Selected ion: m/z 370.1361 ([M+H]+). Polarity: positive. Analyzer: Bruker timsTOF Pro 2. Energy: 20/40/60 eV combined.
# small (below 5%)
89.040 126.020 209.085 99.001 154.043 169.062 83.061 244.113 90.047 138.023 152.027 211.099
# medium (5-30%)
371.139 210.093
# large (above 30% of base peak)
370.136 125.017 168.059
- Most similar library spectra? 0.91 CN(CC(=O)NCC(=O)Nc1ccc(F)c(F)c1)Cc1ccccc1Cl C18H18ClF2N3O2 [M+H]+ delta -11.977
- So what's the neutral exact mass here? 369.1278
- Formula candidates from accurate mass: C17H24ClN3O2S (+2.8 ppm), C16H24N3O3PS (+3.3 ppm), C12H25Cl2N7S (+5.2 ppm), C10H21ClFN9OS (+7.0 ppm), C8H23ClF2N7O3P (+8.6 ppm); 92 CHNOPSFCl formulas within 10 ppm
- Molecular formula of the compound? C17H24ClN3O2S
- Write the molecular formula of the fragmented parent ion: C17H25ClN3O2S+
- Which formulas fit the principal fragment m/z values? 209.085 C11H14ClN2+, 168.059 C7H10N3S+, 125.017 C5H5N2S+, 89.040 C7H5+
- Give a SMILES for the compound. CC(C)(CC#N)CS(=O)(=O)N1CCN(Cc2cccc(Cl)c2)CC1
